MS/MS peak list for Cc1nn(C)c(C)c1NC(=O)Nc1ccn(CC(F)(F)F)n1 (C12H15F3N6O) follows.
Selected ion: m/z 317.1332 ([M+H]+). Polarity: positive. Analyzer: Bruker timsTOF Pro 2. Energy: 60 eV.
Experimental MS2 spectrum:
strong (>30%): 83.061 [C4H7N2+] 137.059 152.083 [C7H10N3O+]
medium (5-30%): 83.049 95.061 [C5H7N2+] 96.056 [C4H6N3+] 109.077 110.084
